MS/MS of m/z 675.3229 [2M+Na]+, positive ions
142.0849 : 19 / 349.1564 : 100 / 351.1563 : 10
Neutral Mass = 326.1664
Formula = C16H26N2O3S
Fragments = 142.0849 C5H13NNaO2+
Smiles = COCC(O)CN(C)C(=O)NC(c1cccs1)C1CCCC1
Instrument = Bruker timsTOF Pro 2
Collision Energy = 40 eV
Ccs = 253.7
